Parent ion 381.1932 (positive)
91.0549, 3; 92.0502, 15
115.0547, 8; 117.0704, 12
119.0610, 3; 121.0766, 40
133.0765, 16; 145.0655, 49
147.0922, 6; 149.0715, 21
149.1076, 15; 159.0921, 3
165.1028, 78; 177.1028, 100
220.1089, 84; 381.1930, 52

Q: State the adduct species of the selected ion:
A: [M+H]+
Q: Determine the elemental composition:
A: C21H24N4O3
Q: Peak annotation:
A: 220.1089 C11H14N3O2+; 177.1028 C10H13N2O+; 165.1028 C9H13N2O+; 145.0655 C10H9O+; 121.0766 C7H9N2+
Q: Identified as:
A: 3-[1-(1-benzofuran-2-yl)ethyl]-1-{[2-(morpholin-4-yl)pyridin-3-yl]methyl}urea
Q: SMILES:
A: CC(NC(=O)NCc1cccnc1N1CCOCC1)c1cc2ccccc2o1
Q: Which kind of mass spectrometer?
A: Bruker timsTOF Pro 2
Q: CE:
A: stepped 20/40/60 eV
Q: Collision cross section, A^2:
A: 186.4
